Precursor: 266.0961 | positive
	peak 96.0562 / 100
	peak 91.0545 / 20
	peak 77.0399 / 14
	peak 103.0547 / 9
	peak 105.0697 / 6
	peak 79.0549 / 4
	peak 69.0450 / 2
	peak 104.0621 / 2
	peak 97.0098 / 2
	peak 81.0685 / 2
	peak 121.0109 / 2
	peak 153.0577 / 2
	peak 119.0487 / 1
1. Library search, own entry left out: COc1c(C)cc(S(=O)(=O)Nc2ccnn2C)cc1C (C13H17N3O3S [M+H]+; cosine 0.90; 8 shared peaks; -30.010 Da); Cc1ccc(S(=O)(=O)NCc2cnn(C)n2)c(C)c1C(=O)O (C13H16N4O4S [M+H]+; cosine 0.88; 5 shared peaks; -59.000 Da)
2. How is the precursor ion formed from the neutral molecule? [M+H]+
3. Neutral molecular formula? C12H15N3O2S
4. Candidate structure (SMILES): c1cc(S(=O)(=O)Cc2cnn(C)n2)cc(C)c1C
5. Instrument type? Bruker timsTOF Pro 2
6. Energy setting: 60 eV
7. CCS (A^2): 161.4
